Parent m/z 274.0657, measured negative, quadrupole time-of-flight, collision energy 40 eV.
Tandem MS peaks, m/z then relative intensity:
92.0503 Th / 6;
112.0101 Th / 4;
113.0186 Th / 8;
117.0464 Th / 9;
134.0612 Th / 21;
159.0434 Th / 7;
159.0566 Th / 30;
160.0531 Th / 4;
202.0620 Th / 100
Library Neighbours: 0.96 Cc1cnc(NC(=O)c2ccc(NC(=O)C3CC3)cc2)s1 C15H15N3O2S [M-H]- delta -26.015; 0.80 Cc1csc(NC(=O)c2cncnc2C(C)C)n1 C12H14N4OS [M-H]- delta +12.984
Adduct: [M-H]-
Candidate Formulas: C7H12F3N3O5 (+0.3 ppm), C11H7F2N7 (-0.4 ppm), C13H13N3O2S (+0.5 ppm), C9H16ClF2NO4 (-2.2 ppm), C7H15F2N3O4S (-7.8 ppm); 33 CHNOPSFCl formulas within 10 ppm
Formula: C13H13N3O2S
Smiles: C(=O)(Nc1ncc(C)s1)c1ccc(NC(C)=O)cc1
Name: 4-acetamido-N-(5-methyl-1,3-thiazol-2-yl)benzamide
